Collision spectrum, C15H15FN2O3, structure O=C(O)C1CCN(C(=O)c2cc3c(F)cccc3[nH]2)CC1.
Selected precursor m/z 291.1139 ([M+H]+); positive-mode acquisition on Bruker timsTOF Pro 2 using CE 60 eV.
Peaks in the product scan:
65.0394 2
67.0548 3 C5H7+
84.0809 13 C5H10N+
94.0664 5
107.0299 100
112.0761 7 C6H10NO+
134.0408 36 C8H5FN+
162.0361 12 C9H5FNO+
